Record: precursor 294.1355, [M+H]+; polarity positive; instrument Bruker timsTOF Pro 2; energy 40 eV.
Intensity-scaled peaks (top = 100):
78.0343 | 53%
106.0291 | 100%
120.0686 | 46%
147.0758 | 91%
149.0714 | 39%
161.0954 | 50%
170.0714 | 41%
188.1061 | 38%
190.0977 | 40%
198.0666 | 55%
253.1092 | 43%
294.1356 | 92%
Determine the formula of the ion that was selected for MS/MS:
C16H16N5O+
Best-fit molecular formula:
C16H15N5O
Tentative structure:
Cc1cc(C)n(-c2ccc(NC(=O)c3cccnc3)cn2)n1
